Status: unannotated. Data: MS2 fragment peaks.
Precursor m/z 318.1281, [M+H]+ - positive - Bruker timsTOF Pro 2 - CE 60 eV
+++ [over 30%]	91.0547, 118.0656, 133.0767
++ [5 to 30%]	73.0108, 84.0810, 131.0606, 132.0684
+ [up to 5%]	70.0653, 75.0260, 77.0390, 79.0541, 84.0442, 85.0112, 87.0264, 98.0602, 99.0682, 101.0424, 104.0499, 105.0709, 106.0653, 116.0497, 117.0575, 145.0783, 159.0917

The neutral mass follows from [M+H]+ as 318.1281 - 1.0073 = 317.1208 Da.
Taking C16H19N3O2S from the 49 candidates at 10 ppm (+3.2 ppm error, RDBE 9).
Fragment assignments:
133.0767 C8H9N2+, loss of C8H11NO2S
132.0684 C8H8N2+, loss of C8H12NO2S
131.0606 C8H7N2+, loss of C8H13NO2S
98.0602 C5H8NO+, loss of C11H12N2OS
91.0547 C7H7+, loss of C9H13N3O2S
84.0810 C5H10N+, loss of C11H10N2O2S
73.0108 C3H5S+, loss of C13H15N3O2
70.0653 C4H8N+, loss of C12H12N2O2S
With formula C16H19N3O2S, the structure that explains the spectrum is C=CCNC(=O)C(C)SCc1nc(-c2ccc(C)cc2)no1.
